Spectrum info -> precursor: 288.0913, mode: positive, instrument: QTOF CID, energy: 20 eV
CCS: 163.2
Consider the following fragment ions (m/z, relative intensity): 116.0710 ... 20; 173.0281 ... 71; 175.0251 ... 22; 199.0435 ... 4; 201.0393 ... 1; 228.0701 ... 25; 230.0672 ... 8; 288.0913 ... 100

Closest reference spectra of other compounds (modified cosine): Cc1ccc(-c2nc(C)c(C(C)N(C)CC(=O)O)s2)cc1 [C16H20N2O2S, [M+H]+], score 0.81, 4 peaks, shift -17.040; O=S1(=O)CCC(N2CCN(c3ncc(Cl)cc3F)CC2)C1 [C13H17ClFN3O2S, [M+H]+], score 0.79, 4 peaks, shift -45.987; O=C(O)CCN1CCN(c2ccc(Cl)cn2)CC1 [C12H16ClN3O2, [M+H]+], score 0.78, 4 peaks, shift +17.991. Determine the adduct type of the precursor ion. [M+H]+. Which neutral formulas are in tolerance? C12H15ClFN3O2 (+1.2 ppm), C14H19Cl2NO (-1.2 ppm), C10H11F2N5O3 (+3.6 ppm), C7H18ClN5O3S (+7.4 ppm); 34 CHNOPSFCl formulas within 10 ppm. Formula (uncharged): C12H15ClFN3O2. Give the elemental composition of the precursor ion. C12H16ClFN3O2+. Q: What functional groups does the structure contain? ester, methoxy, tertiary amine, pyridine, piperazine, aryl fluoride, aryl chloride. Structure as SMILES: COC(=O)CN1CCN(c2ncc(Cl)cc2F)CC1. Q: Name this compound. methyl 2-[4-(5-chloro-3-fluoropyridin-2-yl)piperazin-1-yl]acetate.
